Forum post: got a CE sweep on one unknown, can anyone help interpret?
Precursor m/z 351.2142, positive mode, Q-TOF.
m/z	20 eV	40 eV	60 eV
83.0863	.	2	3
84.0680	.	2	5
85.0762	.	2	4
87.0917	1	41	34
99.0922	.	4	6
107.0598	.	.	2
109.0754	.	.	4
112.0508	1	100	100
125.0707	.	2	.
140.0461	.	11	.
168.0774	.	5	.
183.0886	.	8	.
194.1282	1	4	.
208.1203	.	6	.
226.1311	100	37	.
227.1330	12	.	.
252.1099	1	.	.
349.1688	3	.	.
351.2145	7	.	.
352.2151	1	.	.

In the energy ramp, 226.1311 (C9H16N5O2+) starts as the base peak and 112.0508 (C4H6N3O+) ends as it.
Q: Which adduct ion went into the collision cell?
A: [M+H]+
Q: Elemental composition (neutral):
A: C16H26N6O3
Q: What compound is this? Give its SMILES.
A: C1CN(C(=O)Cn2ncn(C)c2=O)CCN1C(=O)NC1CCCCC1
